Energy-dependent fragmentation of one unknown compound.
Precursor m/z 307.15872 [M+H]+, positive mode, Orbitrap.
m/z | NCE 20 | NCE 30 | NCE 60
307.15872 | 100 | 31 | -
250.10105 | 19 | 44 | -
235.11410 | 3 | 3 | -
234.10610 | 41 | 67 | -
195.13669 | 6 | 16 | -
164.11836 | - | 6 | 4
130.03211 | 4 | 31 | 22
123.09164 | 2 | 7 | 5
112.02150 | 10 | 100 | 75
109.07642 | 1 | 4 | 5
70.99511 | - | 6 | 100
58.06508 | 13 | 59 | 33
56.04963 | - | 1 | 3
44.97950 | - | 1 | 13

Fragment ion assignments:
250.10105 C12H16N3OS+; 234.10610 C12H16N3S+; 195.13669 C10H17N3O+; 112.02150 C5H6NS+; 58.06508 C3H8N+
What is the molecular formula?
C15H22N4OS
In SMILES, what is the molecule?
Cc1nc(Cn2nc(C)c(C3COCCN3C)c2C)cs1
